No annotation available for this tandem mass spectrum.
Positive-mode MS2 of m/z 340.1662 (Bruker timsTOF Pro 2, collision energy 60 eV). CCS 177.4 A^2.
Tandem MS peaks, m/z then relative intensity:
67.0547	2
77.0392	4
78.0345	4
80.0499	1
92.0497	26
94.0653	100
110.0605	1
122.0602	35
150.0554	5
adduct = [M+H]+
precursor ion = C19H22N3O3+
fragments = 150.0554 C8H8NO2+, 122.0602 C7H8NO+, 94.0653 C6H8N+, 92.0497 C6H6N+, 78.0345 C5H4N+, 77.0392 C6H5+
formula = C19H21N3O3
smiles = c1cccc(N2C(=O)C(NC(=O)Cn3ccc(C)cc3=O)CC2C)c1
